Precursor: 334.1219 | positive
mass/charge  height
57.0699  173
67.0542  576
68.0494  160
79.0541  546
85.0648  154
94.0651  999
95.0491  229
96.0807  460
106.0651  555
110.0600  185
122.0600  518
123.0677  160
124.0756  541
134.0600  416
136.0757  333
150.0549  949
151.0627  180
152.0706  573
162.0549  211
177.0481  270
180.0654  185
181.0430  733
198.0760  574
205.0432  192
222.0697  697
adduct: [M+H]+
formula: C16H19N3O3S
smiles: O=C(Nc1nc2c(s1)CCCC2)c1coc(C2CCOCC2)n1
instrument: Orbitrap ID-X
collision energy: 60% (normalized)
